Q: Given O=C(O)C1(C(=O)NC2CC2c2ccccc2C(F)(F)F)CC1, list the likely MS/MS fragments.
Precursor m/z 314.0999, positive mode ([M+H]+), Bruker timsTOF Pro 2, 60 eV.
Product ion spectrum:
115.0549;1.00
162.0723;0.76
142.0659;0.55
133.0453;0.39
164.0438;0.38
145.0454;0.34
165.0511;0.33
95.0131;0.32
Collision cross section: 163.8
